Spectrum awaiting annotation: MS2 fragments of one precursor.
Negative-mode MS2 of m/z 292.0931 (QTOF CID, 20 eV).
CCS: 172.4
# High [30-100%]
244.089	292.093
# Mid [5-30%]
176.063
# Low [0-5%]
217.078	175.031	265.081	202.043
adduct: [M-H]-
formula: C14H16FN3OS
smiles: N(C(=O)CC(C)SC)c1cnn(-c2ccccc2F)c1
